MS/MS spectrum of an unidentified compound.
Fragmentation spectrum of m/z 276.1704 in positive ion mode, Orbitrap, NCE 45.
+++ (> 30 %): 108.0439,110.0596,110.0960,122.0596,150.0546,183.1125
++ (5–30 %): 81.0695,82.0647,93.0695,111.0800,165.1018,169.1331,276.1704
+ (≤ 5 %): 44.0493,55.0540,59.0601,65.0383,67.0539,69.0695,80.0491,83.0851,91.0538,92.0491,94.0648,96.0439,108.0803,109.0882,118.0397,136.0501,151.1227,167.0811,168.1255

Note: [M+H]+ assumed; M = 276.1704 - 1.0073 = 275.1631 Da.
Neutral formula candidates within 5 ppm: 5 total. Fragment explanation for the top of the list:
C15H21N3O2 -0.9 ppm, 100%
C8H21N9S -3.4 ppm, 47%
C8H18FN9O +4.7 ppm, 82%
Peak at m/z 150.0546: consistent with C8H8NO2+ from C15H21N3O2, impossible for C8H18FN9O.
Preferred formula C15H21N3O2 -- -0.9 ppm, RDBE 7, strongest fragment support.
Assign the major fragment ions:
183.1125 C9H15N2O2+, loss of C6H7N
169.1331 C9H17N2O+, loss of C6H5NO
150.0546 C8H8NO2+, loss of C7H14N2
122.0596 C7H8NO+, loss of C8H14N2O
110.0960 C7H12N+, loss of C8H10N2O2
110.0596 C6H8NO+, loss of C9H14N2O
108.0439 C6H6NO+, loss of C9H16N2O
Substructures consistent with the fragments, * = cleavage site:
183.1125 *OCC(=O)NC12CCCC1NCC2
169.1331 *CC(=O)NC12CCCC1NCC2
150.0546 *C(=O)COCc1ccccn1
122.0596 *COCc1ccccn1
The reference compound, O=C(COCc1ccccn1)NC12CCCC1NCC2, has the formula C15H21N3O2.
